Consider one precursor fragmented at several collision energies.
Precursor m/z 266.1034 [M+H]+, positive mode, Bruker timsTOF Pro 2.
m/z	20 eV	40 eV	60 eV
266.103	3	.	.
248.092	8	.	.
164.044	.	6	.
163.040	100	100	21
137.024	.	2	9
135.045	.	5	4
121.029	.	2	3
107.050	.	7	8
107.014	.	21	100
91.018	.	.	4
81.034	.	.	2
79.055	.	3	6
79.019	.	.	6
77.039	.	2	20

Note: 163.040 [C9H7O3+] is the top peak at low CE, replaced by 107.014 [C6H3O2+] once the energy is high.
FRAGMENTS: 163.040 C9H7O3+; 107.014 C6H3O2+; 77.039 C6H5+
FORMULA: C13H15NO5
SMILES: CC(CNC(=O)c1cccc2c1OCCO2)C(=O)O
NAME: 3-[(2,3-dihydro-1,4-benzodioxin-5-yl)formamido]-2-methylpropanoic acid
